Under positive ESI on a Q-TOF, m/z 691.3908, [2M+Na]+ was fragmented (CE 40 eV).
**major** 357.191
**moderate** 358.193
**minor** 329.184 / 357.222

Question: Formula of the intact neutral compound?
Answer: C17H26N4O3
Question: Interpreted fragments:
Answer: 357.191 C17H26N4NaO3+
Question: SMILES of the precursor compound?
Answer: O=C(Cn1cc(C2CCCCC2O)nn1)N1CCOCC1C1CC1
